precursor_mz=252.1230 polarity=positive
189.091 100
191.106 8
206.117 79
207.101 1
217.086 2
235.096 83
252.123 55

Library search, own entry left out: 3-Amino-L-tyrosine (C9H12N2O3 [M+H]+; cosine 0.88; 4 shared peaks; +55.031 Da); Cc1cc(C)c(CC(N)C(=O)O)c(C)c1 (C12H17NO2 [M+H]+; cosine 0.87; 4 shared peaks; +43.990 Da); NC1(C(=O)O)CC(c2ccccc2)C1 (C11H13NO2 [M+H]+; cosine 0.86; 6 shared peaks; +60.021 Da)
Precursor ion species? [M+H]+
Formula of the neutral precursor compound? C13H17NO4
What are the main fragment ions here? 235.096 C13H15O4+; 206.117 C12H16NO2+; 191.106 C12H15O2+; 189.091 C12H13O2+
What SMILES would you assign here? COc1ccc(OC)c2c1CCC(N)(C(=O)O)C2
Instrument: Orbitrap ID-X
Which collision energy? NCE 15
